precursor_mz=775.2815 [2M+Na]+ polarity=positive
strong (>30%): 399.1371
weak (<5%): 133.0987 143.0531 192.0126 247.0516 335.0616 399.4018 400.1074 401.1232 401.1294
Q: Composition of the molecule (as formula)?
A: C19H24N2O4S
Q: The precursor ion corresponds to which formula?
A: C38H48N4NaO8S2+
Q: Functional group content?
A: amide, sulfonamide, benzene ring, furan
Q: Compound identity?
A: N-cyclopropyl-5-(methylsulfamoyl)-N-{[4-(propan-2-yl)phenyl]methyl}furan-3-carboxamide
Q: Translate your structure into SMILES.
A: CNS(=O)(=O)c1cc(C(=O)N(Cc2ccc(C(C)C)cc2)C2CC2)co1
Q: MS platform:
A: Bruker timsTOF Pro 2
Q: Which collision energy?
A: 60 eV
Q: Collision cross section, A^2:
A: 258.6
